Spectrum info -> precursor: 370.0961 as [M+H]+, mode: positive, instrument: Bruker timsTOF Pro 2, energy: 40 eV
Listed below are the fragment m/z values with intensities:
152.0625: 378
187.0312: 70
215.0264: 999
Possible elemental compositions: C16H17ClFN3O4 (-0.9 ppm), C19H16ClN3O3 (+2.2 ppm), C9H22ClFN3O7P (+5.5 ppm), C12H10F3N9O2 (-5.8 ppm); 130 CHNOPSFCl formulas within 10 ppm
Candidate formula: C19H16ClN3O3
Deduce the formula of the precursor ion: C19H17ClN3O3+
Structure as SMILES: O=C(c1cc(-c2ccccc2)ccc1Cl)N1CCOC(c2ncon2)C1
Compound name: 4-{4-chloro-[1,1'-biphenyl]-3-carbonyl}-2-(1,2,4-oxadiazol-3-yl)morpholine
